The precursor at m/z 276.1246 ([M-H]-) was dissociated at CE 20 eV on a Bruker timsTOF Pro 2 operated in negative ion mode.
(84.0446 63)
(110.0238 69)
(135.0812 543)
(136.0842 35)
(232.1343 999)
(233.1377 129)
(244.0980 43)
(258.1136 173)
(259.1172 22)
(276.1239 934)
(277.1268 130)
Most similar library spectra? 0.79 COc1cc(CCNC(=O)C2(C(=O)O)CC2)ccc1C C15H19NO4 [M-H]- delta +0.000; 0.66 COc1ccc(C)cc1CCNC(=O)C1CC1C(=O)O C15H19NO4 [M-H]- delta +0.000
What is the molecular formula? C15H19NO4
What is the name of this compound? 2-{[2-(3-methoxy-4-methylphenyl)ethyl]carbamoyl}cyclopropane-1-carboxylic acid
Write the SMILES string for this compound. COc1cc(CCNC(=O)C2CC2C(=O)O)ccc1C
